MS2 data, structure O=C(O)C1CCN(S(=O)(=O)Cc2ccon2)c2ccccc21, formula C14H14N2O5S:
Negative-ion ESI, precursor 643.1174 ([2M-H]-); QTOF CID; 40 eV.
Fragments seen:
large (>30%): 132.0809
medium (5-30%): 63.9634, 80.0136, 64.9699, 277.0654
CCS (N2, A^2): 230.4
